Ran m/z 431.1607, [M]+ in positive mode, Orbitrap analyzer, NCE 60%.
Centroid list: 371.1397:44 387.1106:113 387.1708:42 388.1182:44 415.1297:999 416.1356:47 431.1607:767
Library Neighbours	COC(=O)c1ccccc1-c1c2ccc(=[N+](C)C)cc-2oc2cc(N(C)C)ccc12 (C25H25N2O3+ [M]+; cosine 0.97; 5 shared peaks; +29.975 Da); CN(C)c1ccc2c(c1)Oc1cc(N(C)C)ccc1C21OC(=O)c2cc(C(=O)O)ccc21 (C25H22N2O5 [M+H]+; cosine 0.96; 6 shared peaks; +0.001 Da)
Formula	C25H23N2O5+
Groups	carboxylic acid; aniline nitrogen; benzene ring
Name	5-carboxy methylrhodamine
Smiles	CN(C)c1ccc2c(-c3ccc(C(=O)O)cc3C(=O)O)c3ccc(=[N+](C)C)cc-3oc2c1
